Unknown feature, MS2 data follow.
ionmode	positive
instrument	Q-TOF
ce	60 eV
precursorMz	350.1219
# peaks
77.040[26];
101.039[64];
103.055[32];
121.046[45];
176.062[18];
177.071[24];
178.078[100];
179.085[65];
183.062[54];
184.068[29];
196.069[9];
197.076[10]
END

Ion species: [M+H]+. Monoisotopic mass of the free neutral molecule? 349.1148. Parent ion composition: C18H21FNO3S+. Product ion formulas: 197.076 C14H10F+; 196.069 C14H9F+; 179.085 C14H11+; 176.062 C14H8+; 121.046 C8H6F+. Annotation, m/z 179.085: C14H11+. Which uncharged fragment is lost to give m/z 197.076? C4H11NO3S. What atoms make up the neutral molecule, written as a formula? C18H20FNO3S. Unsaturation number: 9. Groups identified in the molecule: amide; benzene ring; aryl fluoride. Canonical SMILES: CCS(=O)(=O)CC(=O)NC(Cc1ccccc1)c1ccccc1F. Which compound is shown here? 2-(ethanesulfonyl)-N-[1-(2-fluorophenyl)-2-phenylethyl]acetamide.
